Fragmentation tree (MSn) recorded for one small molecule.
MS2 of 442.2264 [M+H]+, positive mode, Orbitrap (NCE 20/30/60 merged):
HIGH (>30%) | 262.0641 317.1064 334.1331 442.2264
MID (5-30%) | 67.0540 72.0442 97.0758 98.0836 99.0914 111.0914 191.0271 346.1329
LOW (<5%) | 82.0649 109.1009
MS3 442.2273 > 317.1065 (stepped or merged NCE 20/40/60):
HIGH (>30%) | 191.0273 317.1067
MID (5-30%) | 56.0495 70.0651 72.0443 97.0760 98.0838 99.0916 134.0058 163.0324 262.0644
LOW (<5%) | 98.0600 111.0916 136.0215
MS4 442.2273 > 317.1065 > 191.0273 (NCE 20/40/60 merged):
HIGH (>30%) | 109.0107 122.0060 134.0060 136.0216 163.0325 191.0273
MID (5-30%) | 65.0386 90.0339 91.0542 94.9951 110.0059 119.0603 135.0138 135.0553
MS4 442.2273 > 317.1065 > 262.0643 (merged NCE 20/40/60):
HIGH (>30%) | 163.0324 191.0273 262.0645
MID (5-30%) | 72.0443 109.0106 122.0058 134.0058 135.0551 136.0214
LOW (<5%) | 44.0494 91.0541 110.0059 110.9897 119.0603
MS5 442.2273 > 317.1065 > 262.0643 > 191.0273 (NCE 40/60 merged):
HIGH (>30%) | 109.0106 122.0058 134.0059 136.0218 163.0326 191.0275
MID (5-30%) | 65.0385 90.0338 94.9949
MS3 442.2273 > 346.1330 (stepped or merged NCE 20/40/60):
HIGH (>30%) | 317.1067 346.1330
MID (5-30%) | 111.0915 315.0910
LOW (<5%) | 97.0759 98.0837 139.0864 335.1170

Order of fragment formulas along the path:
C23H32N5O2S+ -(C8H15N)-> C15H17N4O2S+ -(C6H10N2O)-> C9H7N2OS+
C23H32N5O2S+ -(C8H15N)-> C15H17N4O2S+ -(C3H5N)-> C12H12N3O2S+ -(C3H5NO)-> C9H7N2OS+
C23H32N5O2S+ -(C7H12)-> C16H20N5O2S+
Elemental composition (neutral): C23H31N5O2S. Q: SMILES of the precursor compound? CN1CCN(C(=O)c2cc(-c3cccs3)n(CC(=O)NCCC3=CCCCC3)n2)CC1.
